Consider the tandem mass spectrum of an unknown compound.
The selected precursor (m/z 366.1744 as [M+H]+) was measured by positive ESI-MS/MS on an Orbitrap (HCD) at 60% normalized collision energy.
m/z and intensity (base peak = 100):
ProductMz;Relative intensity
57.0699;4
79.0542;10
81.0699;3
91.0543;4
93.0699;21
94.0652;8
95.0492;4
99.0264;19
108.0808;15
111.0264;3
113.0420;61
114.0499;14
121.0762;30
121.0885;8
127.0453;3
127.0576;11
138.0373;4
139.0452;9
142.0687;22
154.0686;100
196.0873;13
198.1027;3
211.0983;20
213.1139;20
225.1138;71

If [M+H]+ is correct, the neutral compound is 366.1744 - 1.0073 = 365.1671 Da.
Mass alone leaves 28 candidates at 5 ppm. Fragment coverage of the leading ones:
C16H28FNO5S -0.3 ppm, 90%
C20H23N5S -0.8 ppm, 99%
C17H24FN5OS -3.9 ppm, 100%
Parsimony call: C20H23N5S (-0.8 ppm, RDBE 12) beats C17H24FN5OS, which covers the fragments equally but needs more heteroatom kinds.
Explained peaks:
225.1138 C13H13N4+, loss of C7H11NS
213.1139 C12H13N4+, loss of C8H11NS
211.0983 C12H11N4+, loss of C8H13NS
196.0873 C12H10N3+, loss of C8H14N2S
154.0686 C8H12NS+, loss of C12H12N4
142.0687 C7H12NS+, loss of C13H12N4
121.0762 C7H9N2+, loss of C13H15N3S
Fragment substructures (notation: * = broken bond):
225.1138 *CNc1nc(-c2cccnc2)nc2c1CCC2
213.1139 *Nc1nc(-c2cccnc2)nc2c1CCC2
211.0983 *Nc1nc(-c2cccnc2)nc2c1CCC2
196.0873 *c1nc(-c2cccnc2)nc2c1CCC2
It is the C20H23N5S compound drawn as CC(C)(C)c1csc(CNc2nc(-c3cccnc3)nc3c2CCC3)n1.
